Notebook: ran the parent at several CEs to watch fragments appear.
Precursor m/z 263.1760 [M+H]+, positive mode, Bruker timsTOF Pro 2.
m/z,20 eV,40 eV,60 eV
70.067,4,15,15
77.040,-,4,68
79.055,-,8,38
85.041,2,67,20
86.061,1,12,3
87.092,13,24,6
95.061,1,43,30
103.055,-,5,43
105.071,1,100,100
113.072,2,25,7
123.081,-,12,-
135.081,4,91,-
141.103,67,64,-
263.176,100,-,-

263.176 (C15H23N2O2+) dominates at low energy and 105.071 (C8H9+) at high energy.
- Annotate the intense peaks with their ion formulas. 141.103 C7H13N2O+; 135.081 C9H11O+; 123.081 C8H11O+; 113.072 C5H9N2O+; 105.071 C8H9+; 103.055 C8H7+; 95.061 C5H7N2+; 87.092 C4H11N2+
- Identify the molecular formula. C15H22N2O2
- What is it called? 1-[(3R)-3-aminopyrrolidin-1-yl]-3-(2,3-dimethylphenoxy)propan-1-one
- Compound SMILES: Cc1cccc(OCCC(=O)N2CCC(N)C2)c1C
